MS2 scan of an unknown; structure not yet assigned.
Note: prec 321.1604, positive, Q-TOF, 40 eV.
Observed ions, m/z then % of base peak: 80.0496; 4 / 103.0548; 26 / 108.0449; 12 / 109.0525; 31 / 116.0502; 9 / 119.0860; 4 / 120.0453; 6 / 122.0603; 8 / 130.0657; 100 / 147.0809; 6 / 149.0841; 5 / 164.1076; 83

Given [M+H]+, one obtains M = 321.1604 - 1.0073 = 320.1531 Da.
Filtering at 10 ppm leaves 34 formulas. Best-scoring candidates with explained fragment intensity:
C17H21FN2O3 -1.6 ppm, 100%
C20H20N2O2 +2.0 ppm, 100%
C15H21ClN6 +4.7 ppm, 87%
C13H17FN8O +6.8 ppm, 100%
C17H24N2O2S -8.5 ppm, 100%
Candidate C20H20N2O2 preferred (+2.0 ppm, RDBE 12); candidates such as C17H21FN2O3 achieve the same coverage only with more heteroatom kinds.
Candidate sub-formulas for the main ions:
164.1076 C10H14NO+, loss of C10H7NO
130.0657 C9H8N+, loss of C11H13NO2
109.0525 C6H7NO+, loss of C14H14NO
108.0449 C6H6NO+, loss of C14H15NO
103.0548 C8H7+, loss of C12H14N2O2
Solution: 4-[3-(2,2-dimethyl-3,4-dihydro-2H-1,4-benzoxazin-4-yl)-3-oxopropyl]benzonitrile (C20H20N2O2), SMILES CC1(C)CN(C(=O)CCc2ccc(C#N)cc2)c2ccccc2O1.
